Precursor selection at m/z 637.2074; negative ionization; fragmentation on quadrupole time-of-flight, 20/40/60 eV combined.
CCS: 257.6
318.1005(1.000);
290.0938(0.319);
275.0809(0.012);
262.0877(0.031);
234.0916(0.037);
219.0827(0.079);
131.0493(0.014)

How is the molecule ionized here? [2M-H]-. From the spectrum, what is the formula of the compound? C17H13N5O2. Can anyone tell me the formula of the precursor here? C34H25N10O4-. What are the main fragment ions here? 318.1005 C17H12N5O2-, 234.0916 C16H12NO-. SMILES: Cc1cccc2cc(C(=O)Nc3cccc(-c4nnn[nH]4)c3)oc12. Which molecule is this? 7-methyl-N-[3-(1H-1,2,3,4-tetrazol-5-yl)phenyl]-1-benzofuran-2-carboxamide.
